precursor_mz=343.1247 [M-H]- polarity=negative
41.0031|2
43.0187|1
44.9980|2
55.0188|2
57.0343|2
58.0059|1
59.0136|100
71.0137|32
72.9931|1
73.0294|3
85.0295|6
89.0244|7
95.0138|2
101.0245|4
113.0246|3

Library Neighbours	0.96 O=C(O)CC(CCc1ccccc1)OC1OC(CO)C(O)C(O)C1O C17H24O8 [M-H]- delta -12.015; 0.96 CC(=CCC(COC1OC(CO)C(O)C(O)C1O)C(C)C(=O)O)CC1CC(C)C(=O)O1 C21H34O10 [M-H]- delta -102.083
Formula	C12H24O11
Precursor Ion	C12H23O11-
Fragments	89.0244 C3H5O3-, 71.0137 C3H3O2-, 59.0136 C2H3O2-
Class	Lipids and lipid-like molecules > Fatty Acyls > Fatty acyl glycosides
Np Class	Carbohydrates / Saccharides / Disaccharides
Smiles	OCC(O)C(O)C(OC1OC(CO)C(O)C(O)C1O)C(O)CO
Reported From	Helianthus annuus
Instrument	Orbitrap ID-X
Collision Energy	NCE 60%
